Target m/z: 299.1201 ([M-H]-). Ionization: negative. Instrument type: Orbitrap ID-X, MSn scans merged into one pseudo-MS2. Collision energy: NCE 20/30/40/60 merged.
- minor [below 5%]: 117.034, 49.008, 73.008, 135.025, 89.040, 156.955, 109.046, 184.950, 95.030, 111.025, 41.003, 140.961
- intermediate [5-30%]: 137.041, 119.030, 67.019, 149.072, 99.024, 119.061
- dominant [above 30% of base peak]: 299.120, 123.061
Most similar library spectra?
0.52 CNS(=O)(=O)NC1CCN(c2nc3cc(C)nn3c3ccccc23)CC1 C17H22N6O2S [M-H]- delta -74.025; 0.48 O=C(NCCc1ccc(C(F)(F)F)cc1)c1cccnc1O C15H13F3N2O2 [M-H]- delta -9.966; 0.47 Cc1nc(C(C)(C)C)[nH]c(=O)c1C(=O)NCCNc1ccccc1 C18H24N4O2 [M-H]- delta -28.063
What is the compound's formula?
C17H17FN2O2
Looking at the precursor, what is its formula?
C17H16FN2O2-
What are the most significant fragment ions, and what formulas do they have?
149.072 C8H9N2O-, 137.041 C8H6FO-, 123.061 C8H8F-, 119.030 C8H4F-, 99.024 C8H3-
Give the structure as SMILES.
CC(C(=O)Nc1cnc2c(c1)COCC2)c1cccc(F)c1
